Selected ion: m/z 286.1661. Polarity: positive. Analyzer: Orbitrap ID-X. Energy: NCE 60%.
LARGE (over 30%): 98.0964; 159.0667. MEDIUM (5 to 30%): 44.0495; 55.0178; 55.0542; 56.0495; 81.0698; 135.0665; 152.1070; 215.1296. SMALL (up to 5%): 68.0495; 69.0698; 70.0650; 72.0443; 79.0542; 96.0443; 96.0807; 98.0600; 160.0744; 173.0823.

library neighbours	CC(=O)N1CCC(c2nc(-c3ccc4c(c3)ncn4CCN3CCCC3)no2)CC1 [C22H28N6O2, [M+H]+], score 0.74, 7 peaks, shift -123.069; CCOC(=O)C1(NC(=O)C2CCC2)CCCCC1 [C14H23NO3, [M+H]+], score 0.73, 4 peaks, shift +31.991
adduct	[M+H]+
formula	C15H19N5O
fragments	215.1296 C12H15N4+, 159.0667 C8H7N4+, 152.1070 C9H14NO+, 98.0964 C6H12N+, 81.0698 C6H9+, 56.0495 C3H6N+, 55.0542 C4H7+, 55.0178 C3H3O+
groups	amide; piperidine; pyrimidine
smiles	C=CC(=O)N1CC(Nc2ncnc3[nH]ccc23)CCC1C
